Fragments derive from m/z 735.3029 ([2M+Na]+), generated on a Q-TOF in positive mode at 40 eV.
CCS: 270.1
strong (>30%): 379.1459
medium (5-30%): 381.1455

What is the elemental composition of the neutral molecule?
C20H24N2O2S
